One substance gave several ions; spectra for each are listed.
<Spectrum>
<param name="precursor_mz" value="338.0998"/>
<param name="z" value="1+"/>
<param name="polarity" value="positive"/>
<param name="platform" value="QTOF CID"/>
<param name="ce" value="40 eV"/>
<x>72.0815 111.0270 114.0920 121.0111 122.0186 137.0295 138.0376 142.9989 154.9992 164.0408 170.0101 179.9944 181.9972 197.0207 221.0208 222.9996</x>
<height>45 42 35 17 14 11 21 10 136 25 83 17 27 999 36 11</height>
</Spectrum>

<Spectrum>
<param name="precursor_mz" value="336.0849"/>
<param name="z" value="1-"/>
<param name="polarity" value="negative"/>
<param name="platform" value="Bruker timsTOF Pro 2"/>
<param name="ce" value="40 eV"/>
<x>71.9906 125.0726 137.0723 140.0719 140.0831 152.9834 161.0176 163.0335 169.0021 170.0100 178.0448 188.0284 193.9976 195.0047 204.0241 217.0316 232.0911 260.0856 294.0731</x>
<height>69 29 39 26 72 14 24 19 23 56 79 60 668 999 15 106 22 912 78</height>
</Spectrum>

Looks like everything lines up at 337.0925 from 338.0998 as [M+H]+; 337.0922 from 336.0849 as [M-H]- neutral.
Formula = C15H19N3O2S2
Fragments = from the [M-H]- precursor, 294.0731 C13H16N3OS2-; 195.0047 C8H7N2S2-; 193.9976 C8H6N2S2-; 178.0448 C8H8N3S-; 137.0723 C7H9N2O-
Name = 2-acetamido-3-methyl-N-[4-(5-methylthiophen-2-yl)-1,3-thiazol-2-yl]butanamide
Smiles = CC(C)C(NC(C)=O)C(=O)Nc1nc(-c2ccc(C)s2)cs1
